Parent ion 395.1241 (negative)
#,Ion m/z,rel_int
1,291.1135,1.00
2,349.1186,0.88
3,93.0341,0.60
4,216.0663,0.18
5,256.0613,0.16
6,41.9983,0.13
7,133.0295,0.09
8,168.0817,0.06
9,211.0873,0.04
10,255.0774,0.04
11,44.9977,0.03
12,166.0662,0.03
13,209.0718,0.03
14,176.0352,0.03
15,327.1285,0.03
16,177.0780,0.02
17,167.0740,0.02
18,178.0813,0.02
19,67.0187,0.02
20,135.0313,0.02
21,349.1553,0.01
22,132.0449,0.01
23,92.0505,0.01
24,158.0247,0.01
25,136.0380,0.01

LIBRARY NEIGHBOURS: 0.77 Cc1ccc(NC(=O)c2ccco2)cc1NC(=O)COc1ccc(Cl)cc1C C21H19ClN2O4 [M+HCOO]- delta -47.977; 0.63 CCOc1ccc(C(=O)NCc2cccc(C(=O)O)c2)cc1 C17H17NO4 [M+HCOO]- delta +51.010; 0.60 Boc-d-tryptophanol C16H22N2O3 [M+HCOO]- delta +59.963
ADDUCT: [M+HCOO]-
CANDIDATE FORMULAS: C12H19F5N2O4 (-1.7 ppm), C20H18N2O4 (-2.2 ppm), C9H20F2N4O8 (+2.8 ppm); 43 CHNOPSFCl formulas within 5 ppm
FORMULA: C20H18N2O4
NEUTRAL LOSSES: CH2O2 (formic acid from the adduct) to 349.1186
DIAGNOSTIC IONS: 41.9983 = cyanate
SMILES: O=C(COc1ccccc1)Nc1cccc(C(=O)NCc2ccco2)c1
INSTRUMENT: Orbitrap ID-X, MSn scans merged into one pseudo-MS2
COLLISION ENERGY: stepped or merged NCE 15/20/40/60
